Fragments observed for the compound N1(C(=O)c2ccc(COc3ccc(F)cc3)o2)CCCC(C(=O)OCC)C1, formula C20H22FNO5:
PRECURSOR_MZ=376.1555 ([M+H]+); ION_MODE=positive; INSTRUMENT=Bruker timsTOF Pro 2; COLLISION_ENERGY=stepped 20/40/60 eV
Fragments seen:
abundant (over 30%): m/z 264.1237, 108.0214
less abundant (5 to 30%): m/z 376.1565 [C20H23FNO5+], 330.1138 [C18H17FNO4+], 236.1285 [C13H18NO3+], 219.0887 [C12H13NO3+], 218.0817 [C12H12NO3+], 191.0942 [C11H13NO2+], 191.0511 [C11H8FO2+], 190.0871, 163.0563 [C10H8FO+], 156.1030 [C8H14NO2+], 115.0550, 94.0658, 81.0339 [C5H5O+], 80.0260 [C5H4O+]
Collision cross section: 186.6
